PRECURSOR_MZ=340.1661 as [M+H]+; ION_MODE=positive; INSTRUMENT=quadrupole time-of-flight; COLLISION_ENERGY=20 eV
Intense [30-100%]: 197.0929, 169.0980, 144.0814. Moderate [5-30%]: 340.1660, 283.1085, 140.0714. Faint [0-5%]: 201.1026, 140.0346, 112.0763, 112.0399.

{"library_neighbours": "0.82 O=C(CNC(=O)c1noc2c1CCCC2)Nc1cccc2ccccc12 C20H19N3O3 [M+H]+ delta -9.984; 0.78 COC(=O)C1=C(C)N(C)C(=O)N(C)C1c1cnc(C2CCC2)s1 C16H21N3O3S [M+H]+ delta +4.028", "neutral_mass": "339.1583", "formula": "C19H21N3O3", "fragments": "283.1085 C16H15N2O3+; 197.0929 C9H13N2O3+; 169.0980 C8H13N2O2+; 144.0814 C10H10N+; 140.0714 C7H10NO2+", "rdbe": "11", "groups": "amide; lactam; benzene ring", "smiles": "CCN1CC(C(=O)NCC(=O)Nc2cccc3ccccc23)CC1=O"}
